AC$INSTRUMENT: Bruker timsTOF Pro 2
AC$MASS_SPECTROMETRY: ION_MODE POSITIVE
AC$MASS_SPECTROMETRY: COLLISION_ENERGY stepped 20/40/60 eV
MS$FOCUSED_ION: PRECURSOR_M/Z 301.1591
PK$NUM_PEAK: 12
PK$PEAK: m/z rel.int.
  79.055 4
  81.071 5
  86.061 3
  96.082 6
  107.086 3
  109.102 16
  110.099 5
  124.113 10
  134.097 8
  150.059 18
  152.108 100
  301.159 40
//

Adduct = [M+H]+
Formula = C14H24N2O3S
Smiles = O=C(NCC1CCCS1(=O)=O)N1CCCC1C1CCC1
